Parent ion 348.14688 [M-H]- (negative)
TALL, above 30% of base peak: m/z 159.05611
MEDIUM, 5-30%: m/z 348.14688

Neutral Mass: 349.1539
Formula: C19H19N5O2
Fragments: 159.05611 C9H7N2O-
Smiles: O=C(Cc1n[nH]c(=O)c2ccccc12)NC1CCN(c2ccccn2)C1
Instrument: Orbitrap ID-X
Collision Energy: NCE 20
